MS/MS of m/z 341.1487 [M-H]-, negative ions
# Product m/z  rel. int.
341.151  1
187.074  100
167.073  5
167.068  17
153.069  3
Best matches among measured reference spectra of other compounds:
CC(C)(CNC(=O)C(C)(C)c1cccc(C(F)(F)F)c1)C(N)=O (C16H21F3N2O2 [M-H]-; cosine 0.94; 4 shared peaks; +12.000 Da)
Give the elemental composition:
C17H21F3N2O2
SMILES:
CC(C)(CNC(=O)CNC(=O)C1CC1)c1cccc(C(F)(F)F)c1
Instrument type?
Bruker timsTOF Pro 2
Which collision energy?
40 eV
Collision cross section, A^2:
183.9
